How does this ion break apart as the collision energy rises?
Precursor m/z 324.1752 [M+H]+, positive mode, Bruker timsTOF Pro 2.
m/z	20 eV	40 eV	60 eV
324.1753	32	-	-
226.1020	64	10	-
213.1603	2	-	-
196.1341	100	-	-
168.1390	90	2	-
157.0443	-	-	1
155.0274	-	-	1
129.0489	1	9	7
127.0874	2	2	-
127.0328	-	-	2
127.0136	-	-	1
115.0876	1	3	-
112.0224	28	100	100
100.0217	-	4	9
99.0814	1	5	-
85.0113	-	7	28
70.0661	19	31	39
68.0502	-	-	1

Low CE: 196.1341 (C11H18NO2+) most intense. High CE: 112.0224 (C5H6NS+) most intense.
- Composition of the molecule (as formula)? C16H25N3O2S
- Structure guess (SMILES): Cc1ncsc1CNC(=O)C1CCCN1C(=O)CC(C)(C)C
- Name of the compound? 1-(3,3-dimethylbutanoyl)-N-[(4-methyl-1,3-thiazol-5-yl)methyl]pyrrolidine-2-carboxamide
